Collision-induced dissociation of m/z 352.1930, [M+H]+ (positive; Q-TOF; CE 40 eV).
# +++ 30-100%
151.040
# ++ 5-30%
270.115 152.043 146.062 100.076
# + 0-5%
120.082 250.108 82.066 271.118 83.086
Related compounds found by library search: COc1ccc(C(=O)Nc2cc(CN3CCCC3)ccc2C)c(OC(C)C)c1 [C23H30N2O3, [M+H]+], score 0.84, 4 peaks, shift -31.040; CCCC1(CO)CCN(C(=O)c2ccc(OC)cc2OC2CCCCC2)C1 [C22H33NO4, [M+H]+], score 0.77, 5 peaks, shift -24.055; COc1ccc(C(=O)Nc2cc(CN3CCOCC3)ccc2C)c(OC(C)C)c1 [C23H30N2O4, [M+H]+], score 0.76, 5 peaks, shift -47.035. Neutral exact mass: 351.1846. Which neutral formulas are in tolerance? C19H26FNO4 (+3.2 ppm), C14H27ClFN5O2 (+5.7 ppm), C15H28F2N3O2P (-8.5 ppm); 33 CHNOPSFCl formulas within 10 ppm. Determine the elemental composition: C19H26FNO4. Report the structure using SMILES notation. COc1ccc(C(=O)N2CCC(F)(CO)C2)c(OC2CCCCC2)c1.
